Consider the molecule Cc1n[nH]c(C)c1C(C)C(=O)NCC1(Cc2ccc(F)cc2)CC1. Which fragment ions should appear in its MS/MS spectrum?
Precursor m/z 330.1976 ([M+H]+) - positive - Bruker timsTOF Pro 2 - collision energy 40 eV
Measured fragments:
83.073 = 2%, 109.045 = 47%, 123.061 = 3%, 123.092 = 100%, 135.061 = 13%, 148.069 = 3%, 163.092 = 9%, 168.114 = 3%, 330.199 = 5%
CCS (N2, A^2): 177.4
